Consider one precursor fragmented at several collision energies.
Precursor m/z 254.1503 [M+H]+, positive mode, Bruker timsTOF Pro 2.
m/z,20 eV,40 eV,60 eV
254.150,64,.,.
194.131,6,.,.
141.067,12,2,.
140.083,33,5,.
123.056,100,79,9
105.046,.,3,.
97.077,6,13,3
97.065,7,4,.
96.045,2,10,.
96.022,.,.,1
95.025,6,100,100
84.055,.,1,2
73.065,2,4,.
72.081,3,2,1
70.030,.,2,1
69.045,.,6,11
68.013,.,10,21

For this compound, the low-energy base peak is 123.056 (C6H7N2O+) and the high-energy base peak is 95.025 (C4H3N2O+).
Formula: C12H19N3O3
Smiles: CCn1cc(C(=O)NC(C)(CC)CC(=O)O)cn1
